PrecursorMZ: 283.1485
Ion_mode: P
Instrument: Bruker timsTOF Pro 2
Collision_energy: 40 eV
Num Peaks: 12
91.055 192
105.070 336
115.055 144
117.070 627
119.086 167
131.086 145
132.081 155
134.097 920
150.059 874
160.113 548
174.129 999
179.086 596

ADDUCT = [M+H]+
FORMULA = C14H22N2O2S
SMILES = CCS(=O)(=O)NCC(C)N1CCc2ccccc2C1
